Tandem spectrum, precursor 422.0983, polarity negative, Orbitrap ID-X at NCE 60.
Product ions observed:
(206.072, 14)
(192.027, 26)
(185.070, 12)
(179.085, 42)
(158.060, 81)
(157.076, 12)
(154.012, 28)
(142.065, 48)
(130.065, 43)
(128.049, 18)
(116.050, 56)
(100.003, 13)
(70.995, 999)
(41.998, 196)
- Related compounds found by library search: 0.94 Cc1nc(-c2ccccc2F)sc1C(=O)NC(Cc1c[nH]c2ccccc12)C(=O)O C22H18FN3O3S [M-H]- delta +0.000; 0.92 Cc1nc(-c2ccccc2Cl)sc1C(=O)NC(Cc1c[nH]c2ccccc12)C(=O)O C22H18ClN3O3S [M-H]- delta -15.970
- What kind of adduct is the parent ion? [M-H]-
- Calc. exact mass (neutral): 423.1053
- Possible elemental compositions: C22H18FN3O3S (+0.7 ppm), C14H27Cl2NO9 (-1.7 ppm), C19H25ClF3NS2 (-3.1 ppm); 112 CHNOPSFCl formulas within 5 ppm
- Which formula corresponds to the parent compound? C22H18FN3O3S
- Main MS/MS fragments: 41.998 CNO-
